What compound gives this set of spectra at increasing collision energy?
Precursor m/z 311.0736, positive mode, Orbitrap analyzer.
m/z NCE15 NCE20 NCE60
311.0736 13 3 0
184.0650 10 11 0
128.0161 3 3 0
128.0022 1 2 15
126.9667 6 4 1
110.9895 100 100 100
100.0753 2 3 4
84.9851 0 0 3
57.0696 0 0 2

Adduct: [M+H]+
Formula: C11H14N6OS2
Smiles: c1(C(=O)NC(=S)Nc2nnn(CCCC)n2)cccs1
